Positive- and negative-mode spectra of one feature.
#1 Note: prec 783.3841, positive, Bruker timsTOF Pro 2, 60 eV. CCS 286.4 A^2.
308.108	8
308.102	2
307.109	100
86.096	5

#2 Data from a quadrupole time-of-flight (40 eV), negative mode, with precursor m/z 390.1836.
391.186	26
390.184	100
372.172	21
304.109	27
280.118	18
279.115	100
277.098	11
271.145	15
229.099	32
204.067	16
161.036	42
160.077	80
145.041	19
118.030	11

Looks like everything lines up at 391.1884 from 783.3841 as [2M+H]+; 391.1909 from 390.1836 as [M-H]- neutral.
Question: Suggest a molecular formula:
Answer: C23H25N3O3
Question: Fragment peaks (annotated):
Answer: from the [2M+H]+ precursor, 307.109 C18H15N2O3+; 86.096 C5H12N+
Question: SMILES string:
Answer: O=C(Nc1ccccc1C(=O)NC1CCCC1)c1cccc(N2CCCC2=O)c1
